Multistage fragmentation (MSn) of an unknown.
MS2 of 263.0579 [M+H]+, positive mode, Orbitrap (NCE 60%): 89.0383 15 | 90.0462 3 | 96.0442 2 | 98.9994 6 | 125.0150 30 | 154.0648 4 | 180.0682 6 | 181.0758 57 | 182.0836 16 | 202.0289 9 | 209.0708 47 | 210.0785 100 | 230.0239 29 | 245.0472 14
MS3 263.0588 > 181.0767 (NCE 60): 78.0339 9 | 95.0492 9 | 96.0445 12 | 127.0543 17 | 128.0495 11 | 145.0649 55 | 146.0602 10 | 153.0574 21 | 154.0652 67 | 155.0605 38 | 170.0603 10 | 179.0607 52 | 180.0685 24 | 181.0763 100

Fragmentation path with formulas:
C13H12ClN2O2+ -(CH3ClO2)-> C12H9N2+
{"formula": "C13H11ClN2O2", "smiles": "Cc1c(Cl)cccc1Nc1ncccc1C(=O)O", "name": "Clonixin"}
